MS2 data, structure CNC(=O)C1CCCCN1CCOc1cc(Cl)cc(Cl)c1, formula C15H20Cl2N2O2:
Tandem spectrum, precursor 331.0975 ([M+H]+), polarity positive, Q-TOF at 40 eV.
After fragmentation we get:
69.057 26
82.065 50
83.073 292
96.081 69
110.097 142
111.105 240
154.019 23
188.987 49
244.030 37
272.061 999
